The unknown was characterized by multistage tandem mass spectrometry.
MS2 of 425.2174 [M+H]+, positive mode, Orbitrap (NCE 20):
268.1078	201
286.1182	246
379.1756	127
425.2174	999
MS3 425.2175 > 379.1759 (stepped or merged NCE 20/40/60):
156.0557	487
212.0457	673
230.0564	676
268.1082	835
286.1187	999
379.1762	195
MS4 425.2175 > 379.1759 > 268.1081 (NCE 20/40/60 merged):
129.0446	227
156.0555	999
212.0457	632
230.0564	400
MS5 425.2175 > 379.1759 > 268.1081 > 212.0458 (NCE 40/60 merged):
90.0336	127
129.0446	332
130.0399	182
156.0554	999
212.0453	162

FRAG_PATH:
C23H29N4O4+ -(C2H6O)-> C21H23N4O3+ -(C6H9NO)-> C15H14N3O2+ -(C4H8)-> C11H6N3O2+
Formula: C23H28N4O4
Smiles: CCOC(=O)C1CCCN(C(=O)c2cc3c(=O)n(CC(C)C)c4ccccc4n3n2)C1
Name: ETHYL 1-[5-(2-METHYLPROPYL)-4-OXO-4H,5H-PYRAZOLO[1,5-A]QUINOXALINE-2-CARBONYL]PIPERIDINE-3-CARBOXYLATE
